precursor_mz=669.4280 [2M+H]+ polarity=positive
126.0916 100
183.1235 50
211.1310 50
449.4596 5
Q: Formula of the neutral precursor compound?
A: C16H26N6O2
Q: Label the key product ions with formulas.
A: 211.1310 C8H15N6O+; 126.0916 C7H12NO+
Q: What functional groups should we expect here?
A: amide
Q: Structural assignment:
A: O=C(CC1CCCCC1)NC1CCC(C(=O)Nc2nnn[nH]2)CC1
Q: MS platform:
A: Bruker timsTOF Pro 2
Q: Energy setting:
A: 60 eV
Q: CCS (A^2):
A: 277.6
